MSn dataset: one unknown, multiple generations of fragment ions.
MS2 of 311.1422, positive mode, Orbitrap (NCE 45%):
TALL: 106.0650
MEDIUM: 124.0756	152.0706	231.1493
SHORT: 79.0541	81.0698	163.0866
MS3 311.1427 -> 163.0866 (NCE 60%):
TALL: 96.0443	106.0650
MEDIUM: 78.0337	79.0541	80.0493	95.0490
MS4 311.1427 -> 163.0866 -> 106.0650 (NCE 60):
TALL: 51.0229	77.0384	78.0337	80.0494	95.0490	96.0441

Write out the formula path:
C15H23N2O3S+ -(C6H12O2S)-> C9H11N2O+ -(C2H3NO)-> C7H8N+
Question: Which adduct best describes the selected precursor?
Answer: [M+H]+
Question: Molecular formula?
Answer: C15H22N2O3S
Question: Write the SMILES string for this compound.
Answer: CCc1cccnc1C(=O)N1CCCC(S(C)(=O)=O)CC1
